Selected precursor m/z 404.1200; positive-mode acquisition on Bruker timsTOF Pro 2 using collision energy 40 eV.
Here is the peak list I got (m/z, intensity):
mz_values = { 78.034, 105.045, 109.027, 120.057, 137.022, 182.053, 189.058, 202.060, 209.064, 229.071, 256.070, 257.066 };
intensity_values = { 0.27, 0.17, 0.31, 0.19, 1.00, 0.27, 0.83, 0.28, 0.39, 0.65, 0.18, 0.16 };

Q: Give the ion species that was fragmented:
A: [M+H]+
Q: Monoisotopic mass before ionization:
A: 403.1117
Q: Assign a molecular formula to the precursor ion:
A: C16H13F3N9O+
Q: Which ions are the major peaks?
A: 257.066 C10H8F3N4O+; 256.070 C11H9F3N3O+; 229.071 C9H8F3N4+; 109.027 C4H4F3+
Q: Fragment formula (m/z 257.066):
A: C10H8F3N4O+
Q: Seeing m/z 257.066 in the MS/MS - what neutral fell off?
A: C6H5N5
Q: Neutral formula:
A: C16H12F3N9O
Q: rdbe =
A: 14
Q: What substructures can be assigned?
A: aniline nitrogen; pyridine; pyrrolidine; trifluoromethyl
Q: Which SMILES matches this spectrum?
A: C(F)(F)(F)C1(c2nc(-c3ccccn3)no2)CCN(c2nccn3nnnc23)C1
